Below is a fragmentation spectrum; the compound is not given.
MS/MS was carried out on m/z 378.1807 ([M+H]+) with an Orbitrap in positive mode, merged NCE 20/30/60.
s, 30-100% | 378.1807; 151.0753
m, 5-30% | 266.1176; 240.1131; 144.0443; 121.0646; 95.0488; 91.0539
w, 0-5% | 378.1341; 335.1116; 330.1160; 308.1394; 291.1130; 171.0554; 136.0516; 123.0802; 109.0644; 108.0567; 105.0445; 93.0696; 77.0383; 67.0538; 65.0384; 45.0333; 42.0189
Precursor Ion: C22H24N3O3+
Fragments: 240.1131 C14H14N3O+, 151.0753 C9H11O2+, 91.0539 C7H7+
Formula: C22H23N3O3
Rdbe: 13
Groups: methoxy, benzene ring, indole
Smiles: CCCc1nnc(-c2cc3ccccc3n2Cc2cc(OC)cc(OC)c2)o1
